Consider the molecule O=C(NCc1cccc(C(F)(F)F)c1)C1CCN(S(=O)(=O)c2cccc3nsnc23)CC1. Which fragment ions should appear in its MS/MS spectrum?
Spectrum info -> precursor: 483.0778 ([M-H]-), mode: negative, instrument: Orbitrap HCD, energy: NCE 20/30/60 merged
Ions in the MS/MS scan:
strong (>30%): 135.0015 150.0123 153.0119 198.9630
medium (5-30%): 91.0296 150.9962 213.9739
weak (<5%): 483.0758 [C20H18F3N4O3S2-]
